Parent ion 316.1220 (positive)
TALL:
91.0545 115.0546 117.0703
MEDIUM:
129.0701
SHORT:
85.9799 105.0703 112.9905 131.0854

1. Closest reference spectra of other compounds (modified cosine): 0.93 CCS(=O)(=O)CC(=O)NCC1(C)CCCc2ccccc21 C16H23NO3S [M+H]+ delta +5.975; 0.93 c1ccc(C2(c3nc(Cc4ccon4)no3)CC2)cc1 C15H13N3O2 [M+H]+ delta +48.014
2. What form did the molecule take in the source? [M+H]+
3. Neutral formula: C17H18ClN3O
4. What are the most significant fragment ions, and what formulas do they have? 129.0701 C10H9+; 117.0703 C9H9+; 115.0546 C9H7+; 112.9905 C4H2ClN2+; 91.0545 C7H7+
5. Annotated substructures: amide; benzene ring; pyrimidine; aryl chloride
6. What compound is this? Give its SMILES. CC(NC(=O)c1ncncc1Cl)C1CCCc2ccccc21
7. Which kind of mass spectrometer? Bruker timsTOF Pro 2
8. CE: 60 eV
9. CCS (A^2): 166.2
